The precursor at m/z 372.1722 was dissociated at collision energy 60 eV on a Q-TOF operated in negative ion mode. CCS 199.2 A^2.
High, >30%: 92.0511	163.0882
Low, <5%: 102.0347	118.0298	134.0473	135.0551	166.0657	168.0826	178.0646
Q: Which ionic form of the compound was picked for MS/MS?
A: [M-H]-
Q: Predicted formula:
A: C23H23N3O2
Q: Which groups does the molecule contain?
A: amide; aniline nitrogen; benzene ring
Q: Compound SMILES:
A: c1cccc(-c2ccccc2NCC(=O)Nc2cccc(C(=O)NCC)c2)c1
